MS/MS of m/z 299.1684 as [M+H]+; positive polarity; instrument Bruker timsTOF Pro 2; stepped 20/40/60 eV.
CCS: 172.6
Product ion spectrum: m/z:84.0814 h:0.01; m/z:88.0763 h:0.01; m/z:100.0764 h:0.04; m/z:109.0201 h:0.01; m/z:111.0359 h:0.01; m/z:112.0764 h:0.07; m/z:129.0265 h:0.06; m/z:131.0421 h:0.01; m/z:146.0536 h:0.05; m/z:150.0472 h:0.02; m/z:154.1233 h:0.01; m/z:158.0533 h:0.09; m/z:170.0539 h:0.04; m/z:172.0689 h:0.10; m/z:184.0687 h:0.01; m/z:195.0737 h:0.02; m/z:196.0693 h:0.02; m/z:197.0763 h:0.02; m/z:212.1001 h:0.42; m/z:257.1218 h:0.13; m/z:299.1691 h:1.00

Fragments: 257.1218 C11H15F2N4O+, 212.1001 C10H12F2N3+, 172.0689 C7H8F2N3+
Neutral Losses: C4H9NO (morpholine) to 212.1001
Formula: C14H20F2N4O
Smiles: CC1CN(c2cc(C(F)F)ncn2)CC1N1CCOCC1
